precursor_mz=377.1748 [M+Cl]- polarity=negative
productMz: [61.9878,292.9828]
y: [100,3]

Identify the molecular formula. C19H26N4O2. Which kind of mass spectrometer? Orbitrap ID-X. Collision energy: 20% (normalized).
